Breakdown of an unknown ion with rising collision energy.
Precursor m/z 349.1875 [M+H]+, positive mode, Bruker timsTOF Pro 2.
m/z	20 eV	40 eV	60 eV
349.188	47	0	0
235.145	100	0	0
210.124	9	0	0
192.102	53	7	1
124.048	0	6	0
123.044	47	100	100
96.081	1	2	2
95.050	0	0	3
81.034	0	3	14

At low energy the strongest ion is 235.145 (C13H19N2O2+), but at high energy 123.044 (C7H7O2+) outgrows it.
Question: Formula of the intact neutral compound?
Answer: C17H24N4O4
Question: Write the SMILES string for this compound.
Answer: COCc1nc(CN2CCC(NC(=O)c3cc(C)oc3C)CC2)no1
